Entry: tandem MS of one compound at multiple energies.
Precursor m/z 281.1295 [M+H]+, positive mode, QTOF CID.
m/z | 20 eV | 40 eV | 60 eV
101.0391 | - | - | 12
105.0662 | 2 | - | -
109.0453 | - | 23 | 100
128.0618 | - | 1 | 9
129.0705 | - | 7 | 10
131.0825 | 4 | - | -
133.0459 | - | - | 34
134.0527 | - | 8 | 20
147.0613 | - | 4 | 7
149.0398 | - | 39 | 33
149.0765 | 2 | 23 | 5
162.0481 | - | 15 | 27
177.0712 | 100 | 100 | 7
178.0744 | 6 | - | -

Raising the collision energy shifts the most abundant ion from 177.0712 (C11H10FO+) to 109.0453 (C7H6F+).
Q: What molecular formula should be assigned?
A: C14H17FN2O3
Q: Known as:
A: 1-[1-(5-fluoro-3-methyl-1-benzofuran-2-yl)ethyl]-3-(2-hydroxyethyl)urea
Q: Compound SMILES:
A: Cc1c(C(C)NC(=O)NCCO)oc2ccc(F)cc12
